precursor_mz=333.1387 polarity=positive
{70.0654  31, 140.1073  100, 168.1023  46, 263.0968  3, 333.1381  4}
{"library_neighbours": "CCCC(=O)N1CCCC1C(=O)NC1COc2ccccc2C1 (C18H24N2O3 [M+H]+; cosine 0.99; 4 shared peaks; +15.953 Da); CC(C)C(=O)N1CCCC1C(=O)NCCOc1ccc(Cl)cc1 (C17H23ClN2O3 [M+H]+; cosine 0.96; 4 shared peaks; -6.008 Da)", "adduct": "[M+H]+", "neutral_mass": "332.1307", "candidate_formulas": "C16H20N4O2S (+2.2 ppm), C18H18F2N2O2 (-6.7 ppm), C9H20F3N6O2P (-7.0 ppm), C10H20ClF3N6O (-7.5 ppm), C11H18F2N8S (-8.7 ppm); 65 CHNOPSFCl formulas within 10 ppm", "formula": "C16H20N4O2S", "name": "1-butanoyl-N-[3-(thiophen-2-yl)-1H-pyrazol-5-yl]pyrrolidine-2-carboxamide", "smiles": "CCCC(=O)N1CCCC1C(=O)Nc1cc(-c2cccs2)n[nH]1", "instrument": "Bruker timsTOF Pro 2", "collision_energy": "20 eV", "ccs": "183.1"}
